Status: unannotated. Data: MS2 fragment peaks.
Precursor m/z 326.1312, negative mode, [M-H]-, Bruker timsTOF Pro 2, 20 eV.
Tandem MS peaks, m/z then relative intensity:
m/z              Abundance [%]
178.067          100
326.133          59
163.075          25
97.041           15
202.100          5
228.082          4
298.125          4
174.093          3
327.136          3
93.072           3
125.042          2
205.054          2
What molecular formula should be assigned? C18H18FN3O2. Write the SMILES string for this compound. C#CCCC1(CCC(=O)NC(C)c2cc3cc(F)ccc3o2)N=N1.
